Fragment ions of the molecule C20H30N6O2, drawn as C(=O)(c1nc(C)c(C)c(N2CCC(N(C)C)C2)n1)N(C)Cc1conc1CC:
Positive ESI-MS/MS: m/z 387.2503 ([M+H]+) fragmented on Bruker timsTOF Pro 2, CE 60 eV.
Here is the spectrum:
82.0288 71; 134.0717 44; 148.0872 52; 174.1032 100; 175.0993 47; 189.1136 54; 193.1098 41; 203.1293 45; 204.1370 57; 205.1088 62; 207.1242 40; 233.1402 60
CCS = 193.0
